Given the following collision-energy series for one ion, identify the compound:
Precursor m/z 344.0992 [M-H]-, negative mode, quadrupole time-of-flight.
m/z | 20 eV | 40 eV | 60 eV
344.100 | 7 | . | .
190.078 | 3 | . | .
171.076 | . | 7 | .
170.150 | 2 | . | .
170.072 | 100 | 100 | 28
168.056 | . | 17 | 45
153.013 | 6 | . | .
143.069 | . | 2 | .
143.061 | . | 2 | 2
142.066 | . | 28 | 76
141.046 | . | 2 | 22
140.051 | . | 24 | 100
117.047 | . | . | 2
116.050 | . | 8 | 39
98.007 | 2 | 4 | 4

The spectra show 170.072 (C10H8N3-) as the strongest signal at low energy, with 140.051 (C10H6N-) taking its place at high energy.
1. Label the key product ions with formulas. 170.072 C10H8N3-, 168.056 C10H6N3-, 142.066 C10H8N-, 140.051 C10H6N-
2. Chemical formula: C16H16FN5OS
3. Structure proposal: Cc1csc(CNC(=O)Nc2ccnn2Cc2ccccc2F)n1
